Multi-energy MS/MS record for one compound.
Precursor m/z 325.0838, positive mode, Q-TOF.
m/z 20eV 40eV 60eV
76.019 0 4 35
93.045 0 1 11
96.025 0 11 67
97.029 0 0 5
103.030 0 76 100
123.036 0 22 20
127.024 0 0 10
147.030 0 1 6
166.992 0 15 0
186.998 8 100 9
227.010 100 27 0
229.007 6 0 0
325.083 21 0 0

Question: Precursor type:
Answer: [M+H]+
Question: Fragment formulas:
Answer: 227.010 C6H6F3N2O2S+, 76.019 C5H2N+
Question: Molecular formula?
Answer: C12H15F3N2O3S
Question: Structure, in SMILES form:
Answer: CC1(NS(=O)(=O)c2cccnc2C(F)(F)F)CCOCC1
Question: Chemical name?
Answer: N-(4-methyloxan-4-yl)-2-(trifluoromethyl)pyridine-3-sulfonamide
